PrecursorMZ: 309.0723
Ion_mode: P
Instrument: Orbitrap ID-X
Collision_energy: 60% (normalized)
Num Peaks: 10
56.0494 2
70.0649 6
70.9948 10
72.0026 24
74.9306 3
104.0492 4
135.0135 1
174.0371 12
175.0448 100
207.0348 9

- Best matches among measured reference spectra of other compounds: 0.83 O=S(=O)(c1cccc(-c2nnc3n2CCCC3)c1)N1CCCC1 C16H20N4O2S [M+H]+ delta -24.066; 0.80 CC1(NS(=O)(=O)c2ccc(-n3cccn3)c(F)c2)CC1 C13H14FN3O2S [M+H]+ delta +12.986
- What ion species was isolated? [M+H]+
- Formula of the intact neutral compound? C14H16N2O2S2
- Any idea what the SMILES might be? Cc1csc(-c2ccc(S(=O)(=O)NC3(C)CC3)cc2)n1
